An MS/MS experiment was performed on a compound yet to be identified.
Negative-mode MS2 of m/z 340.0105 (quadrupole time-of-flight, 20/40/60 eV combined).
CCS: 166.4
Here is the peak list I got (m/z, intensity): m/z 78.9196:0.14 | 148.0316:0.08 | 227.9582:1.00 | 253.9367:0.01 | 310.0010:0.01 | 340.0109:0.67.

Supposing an [M-H]- ion, M works out to 340.0105 + 1.0073 = 341.0178 Da.
The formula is C13H13BrFN3O2 (+0.8 ppm, RDBE 8).
Assign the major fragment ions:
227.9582 C7H4BrFN3-, loss of C6H8O2
148.0316 C7H3FN3-, loss of C6H9BrO2
78.9196 Br-, loss of C13H12FN3O2; bromide
Confirmed: O=C(Nc1nc2cc(Br)c(F)cc2[nH]1)C1CCCOC1 (C13H13BrFN3O2).
